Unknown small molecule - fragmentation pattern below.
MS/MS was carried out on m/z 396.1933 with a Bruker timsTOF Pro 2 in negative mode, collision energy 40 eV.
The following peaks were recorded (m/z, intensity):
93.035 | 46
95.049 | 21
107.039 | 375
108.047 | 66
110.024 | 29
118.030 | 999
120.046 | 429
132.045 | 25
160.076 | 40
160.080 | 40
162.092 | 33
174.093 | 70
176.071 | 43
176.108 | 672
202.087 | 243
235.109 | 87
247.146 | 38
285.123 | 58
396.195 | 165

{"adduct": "[M-H]-", "formula": "C22H27N3O4", "smiles": "CCC1CN(CC(=O)NC2CCN(C(=O)c3ccco3)CC2)c2ccccc2O1"}
